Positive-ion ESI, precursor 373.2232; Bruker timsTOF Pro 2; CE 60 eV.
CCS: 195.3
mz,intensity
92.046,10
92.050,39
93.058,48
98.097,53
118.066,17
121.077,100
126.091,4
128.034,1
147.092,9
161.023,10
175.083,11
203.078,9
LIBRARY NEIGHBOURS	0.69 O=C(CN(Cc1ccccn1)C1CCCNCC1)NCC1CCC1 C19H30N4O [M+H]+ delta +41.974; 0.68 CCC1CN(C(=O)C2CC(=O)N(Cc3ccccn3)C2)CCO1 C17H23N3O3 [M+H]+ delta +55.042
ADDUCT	[M+H]+
CANDIDATE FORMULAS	C20H28N4O3 (-0.6 ppm), C20H36O2S2 (+0.7 ppm), C18H33N2O4P (-5.0 ppm); 50 CHNOPSFCl formulas within 10 ppm
FORMULA	C20H28N4O3
PRECURSOR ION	C20H29N4O3+
FRAGMENTS	121.077 C7H9N2+; 98.097 C6H12N+; 93.058 C6H7N+
SMILES	O=C(NCCCN1CCCCCC1=O)C1CC(=O)N(Cc2ccccn2)C1
